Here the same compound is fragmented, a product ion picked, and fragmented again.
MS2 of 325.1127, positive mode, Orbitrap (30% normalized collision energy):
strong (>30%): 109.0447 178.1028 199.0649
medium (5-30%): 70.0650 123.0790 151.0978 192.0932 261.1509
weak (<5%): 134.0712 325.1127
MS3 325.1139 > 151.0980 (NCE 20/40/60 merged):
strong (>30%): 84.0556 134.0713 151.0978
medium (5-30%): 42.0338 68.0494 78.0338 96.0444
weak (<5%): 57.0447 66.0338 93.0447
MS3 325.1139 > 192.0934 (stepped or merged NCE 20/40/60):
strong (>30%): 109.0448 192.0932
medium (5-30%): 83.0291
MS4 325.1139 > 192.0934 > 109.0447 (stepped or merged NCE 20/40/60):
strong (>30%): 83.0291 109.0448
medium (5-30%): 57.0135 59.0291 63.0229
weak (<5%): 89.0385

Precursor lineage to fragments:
C14H18FN4O2S+ -(C7H7FO2S)-> C7H11N4+
Q: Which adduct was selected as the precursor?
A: [M+H]+
Q: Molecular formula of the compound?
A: C14H17FN4O2S
Q: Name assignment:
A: 3-{1-[(3-FLUOROPHENYL)METHANESULFONYL]PYRROLIDIN-2-YL}-5-METHYL-4H-1,2,4-TRIAZOLE
Q: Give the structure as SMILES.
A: Cc1nc(C2CCCN2S(=O)(=O)Cc2cccc(F)c2)n[nH]1
